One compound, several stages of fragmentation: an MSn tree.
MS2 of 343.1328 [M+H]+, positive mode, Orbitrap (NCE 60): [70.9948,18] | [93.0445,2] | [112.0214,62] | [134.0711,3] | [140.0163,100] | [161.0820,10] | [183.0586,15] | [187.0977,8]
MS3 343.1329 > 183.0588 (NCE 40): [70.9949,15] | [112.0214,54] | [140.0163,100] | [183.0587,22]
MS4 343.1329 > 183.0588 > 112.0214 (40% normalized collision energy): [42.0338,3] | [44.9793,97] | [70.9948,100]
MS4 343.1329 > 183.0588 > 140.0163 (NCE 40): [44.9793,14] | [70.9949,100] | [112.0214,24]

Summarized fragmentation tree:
C16H19N6OS+ -(C8H8N4)-> C8H11N2OS+ -(C3H5NO)-> C5H6NS+
C16H19N6OS+ -(C8H8N4)-> C8H11N2OS+ -(C2H5N)-> C6H6NOS+
Formula	C16H18N6OS
Smiles	Cc1nc(C)c(C(=O)NCCNc2cc(-n3cccc3)ncn2)s1
